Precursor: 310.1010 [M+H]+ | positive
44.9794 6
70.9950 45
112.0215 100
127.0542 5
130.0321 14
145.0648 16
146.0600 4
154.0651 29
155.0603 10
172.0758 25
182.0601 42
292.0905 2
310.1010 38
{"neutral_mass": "309.0936", "formula": "C17H15N3OS", "groups": "amide, benzene ring, pyridine, thiazole", "smiles": "Cc1nc(CNC(=O)c2cncc(-c3ccccc3)c2)cs1", "instrument": "Orbitrap ID-X", "collision_energy": "NCE 20/30/60 merged"}
